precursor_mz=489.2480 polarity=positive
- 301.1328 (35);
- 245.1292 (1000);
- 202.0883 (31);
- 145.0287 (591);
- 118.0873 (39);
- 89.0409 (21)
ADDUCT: [2M+H]+
NEUTRAL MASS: 244.1212
FORMULA: C14H16N2O2
GROUPS: amide; secondary amine; benzene ring; piperazine; furan
SMILES: CC1CN(C(=O)c2coc3ccccc23)CCN1
INSTRUMENT: Bruker timsTOF Pro 2
COLLISION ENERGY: stepped 20/40/60 eV
CCS: 277.6
